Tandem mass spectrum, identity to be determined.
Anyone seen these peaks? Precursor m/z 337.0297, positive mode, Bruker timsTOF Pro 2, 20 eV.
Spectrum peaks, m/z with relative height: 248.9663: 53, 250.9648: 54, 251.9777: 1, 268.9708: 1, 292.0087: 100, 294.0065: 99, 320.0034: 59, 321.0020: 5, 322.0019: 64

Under [M+H]+, neutral M equals 337.0297 - 1.0073 = 336.0224 Da.
Elemental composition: C13H13BrN4O2, +0.7 ppm, RDBE 9.
Product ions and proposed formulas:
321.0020 C12H10BrN4O2+, loss of CH4
320.0034 C13H11BrN3O2+, loss of ammonia (H3N)
292.0087 C12H11BrN3O+, loss of formamide (or NH3 + CO) (CH3NO)
248.9663 C10H6BrN2O+, loss of C3H8N2O
The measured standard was 2-{1-[1-(4-bromophenyl)-1H-imidazol-4-yl]-N-methylformamido}acetamide (C13H13BrN4O2), SMILES CN(CC(N)=O)C(=O)c1cn(-c2ccc(Br)cc2)cn1.
